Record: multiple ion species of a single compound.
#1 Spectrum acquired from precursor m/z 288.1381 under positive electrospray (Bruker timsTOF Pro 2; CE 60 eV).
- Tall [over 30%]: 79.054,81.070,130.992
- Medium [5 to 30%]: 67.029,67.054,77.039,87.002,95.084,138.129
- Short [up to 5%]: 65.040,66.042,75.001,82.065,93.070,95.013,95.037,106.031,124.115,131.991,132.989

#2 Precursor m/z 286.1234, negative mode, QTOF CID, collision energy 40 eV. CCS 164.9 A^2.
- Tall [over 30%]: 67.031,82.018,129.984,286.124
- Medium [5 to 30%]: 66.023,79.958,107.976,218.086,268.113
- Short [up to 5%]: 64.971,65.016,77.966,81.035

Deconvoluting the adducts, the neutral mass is 287.1308 from 288.1381 as [M+H]+, 287.1307 from 286.1234 as [M-H]-.
- Suggest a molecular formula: C12H21N3O3S
- Annotate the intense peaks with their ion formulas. from the [M-H]- precursor, 218.086 C9H16NO3S-, 129.984 C3H2N2O2S-, 79.958 O3S-, 67.031 C3H3N2-, 66.023 C3H2N2-
- Identify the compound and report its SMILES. O=S(=O)(NCC1(CCO)CCCCC1)c1c[nH]cn1
